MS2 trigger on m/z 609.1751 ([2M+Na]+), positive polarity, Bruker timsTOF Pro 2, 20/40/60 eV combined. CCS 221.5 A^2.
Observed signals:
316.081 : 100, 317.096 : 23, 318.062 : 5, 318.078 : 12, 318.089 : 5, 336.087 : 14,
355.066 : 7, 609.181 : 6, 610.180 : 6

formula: C14H16ClN3O2
precursor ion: C28H32Cl2N6NaO4+
rdbe: 8
